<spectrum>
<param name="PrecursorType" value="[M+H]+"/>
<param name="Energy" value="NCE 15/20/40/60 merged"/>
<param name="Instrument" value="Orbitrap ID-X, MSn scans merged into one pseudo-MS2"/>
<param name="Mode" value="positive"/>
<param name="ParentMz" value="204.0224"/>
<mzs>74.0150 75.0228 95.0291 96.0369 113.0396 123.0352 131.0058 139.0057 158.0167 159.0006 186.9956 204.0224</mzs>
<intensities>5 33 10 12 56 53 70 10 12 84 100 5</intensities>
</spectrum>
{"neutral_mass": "203.0149", "precursor_ion": "C8H8ClFNO2+", "neutral_losses": "H3N (ammonia) to 186.9956, CH2O2 (formic acid (or H2O + CO)) to 158.0167", "formula": "C8H7ClFNO2", "smiles": "Fc1cc(C(N)C(=O)O)ccc1Cl", "name": "4-Chloro-3-fluoro-DL-phenylglycine"}
